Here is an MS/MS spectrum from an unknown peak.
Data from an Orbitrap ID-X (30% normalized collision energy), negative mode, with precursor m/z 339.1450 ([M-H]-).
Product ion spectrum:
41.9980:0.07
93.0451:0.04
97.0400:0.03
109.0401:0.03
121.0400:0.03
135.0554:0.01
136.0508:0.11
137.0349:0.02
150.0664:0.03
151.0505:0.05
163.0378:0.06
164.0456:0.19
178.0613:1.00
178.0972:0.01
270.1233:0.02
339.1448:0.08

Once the [M-H]- adduct is accounted for, M = 339.1450 + 1.0073 = 340.1523 Da.
Within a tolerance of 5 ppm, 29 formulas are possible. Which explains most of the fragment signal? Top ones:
C12H21N8O2P -0.7 ppm, 100%
C11H17FN10O2 +0.8 ppm, 100%
C18H20N4O3 -3.7 ppm, 100%
Candidate C18H20N4O3 preferred (-3.7 ppm, RDBE 11); candidates such as C12H21N8O2P achieve the same coverage only with more heteroatom kinds.
With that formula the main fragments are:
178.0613 C8H8N3O2-, loss of C10H11NO
164.0456 C7H6N3O2-, loss of C11H13NO
163.0378 C7H5N3O2-, loss of C11H14NO
136.0508 C6H6N3O-, loss of C12H13NO2
41.9980 CNO-, loss of C17H19N3O2; cyanate
Cleaved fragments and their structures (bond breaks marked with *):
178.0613 *Cn1c(C)nc2onc(C)c2c1=O
164.0456 *n1c(C)nc2onc(C)c2c1=O
163.0378 *n1c(C)nc2onc(C)c2c1=O
Top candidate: 2-{3,6-DIMETHYL-4-OXO-4H,5H-[1,2]OXAZOLO[5,4-D]PYRIMIDIN-5-YL}-N-[2-(4-METHYLPHENYL)ETHYL]ACETAMIDE, C18H20N4O3, SMILES Cc1ccc(CCNC(=O)Cn2c(C)nc3onc(C)c3c2=O)cc1
